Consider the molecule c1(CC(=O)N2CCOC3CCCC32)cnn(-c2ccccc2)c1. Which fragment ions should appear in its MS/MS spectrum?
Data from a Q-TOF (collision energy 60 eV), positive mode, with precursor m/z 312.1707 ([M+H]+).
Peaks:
{"peaks": [[77.039, 0.36], [103.055, 0.24], [104.051, 0.23], [116.050, 0.06], [117.058, 0.29], [128.051, 0.68], [130.066, 1.00], [140.050, 0.24], [142.053, 0.19], [155.061, 0.11], [156.068, 0.16], [157.077, 0.99]]}
